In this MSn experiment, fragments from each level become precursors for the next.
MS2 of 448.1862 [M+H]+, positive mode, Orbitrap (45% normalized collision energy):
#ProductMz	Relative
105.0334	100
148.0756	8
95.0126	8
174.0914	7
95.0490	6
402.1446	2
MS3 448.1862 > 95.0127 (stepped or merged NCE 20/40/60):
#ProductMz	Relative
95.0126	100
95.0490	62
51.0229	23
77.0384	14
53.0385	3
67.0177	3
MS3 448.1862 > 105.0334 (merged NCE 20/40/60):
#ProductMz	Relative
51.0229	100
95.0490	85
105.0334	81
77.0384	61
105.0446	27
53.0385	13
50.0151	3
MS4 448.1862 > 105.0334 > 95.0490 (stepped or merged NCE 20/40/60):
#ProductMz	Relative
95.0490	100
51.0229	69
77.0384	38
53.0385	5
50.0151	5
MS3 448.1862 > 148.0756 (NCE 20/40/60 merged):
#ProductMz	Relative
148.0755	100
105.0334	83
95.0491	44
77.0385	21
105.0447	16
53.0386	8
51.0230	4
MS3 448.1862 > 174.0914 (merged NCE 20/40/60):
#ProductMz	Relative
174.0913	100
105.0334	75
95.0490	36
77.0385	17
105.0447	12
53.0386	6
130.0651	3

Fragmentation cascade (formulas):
C25H26N3O5+ -(C20H23N3O3)-> C5H3O2+
C25H26N3O5+ -(C18H21N3O4)-> C7H5O+
C25H26N3O5+ -(C16H16N2O4)-> C9H10NO+
C25H26N3O5+ -(C14H14N2O4)-> C11H12NO+
Question: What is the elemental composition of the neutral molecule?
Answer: C25H25N3O5
Question: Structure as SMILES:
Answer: CCOC(=O)c1ccc(N2CCN(C(=O)c3ccccc3)CC2)c(NC(=O)c2ccco2)c1
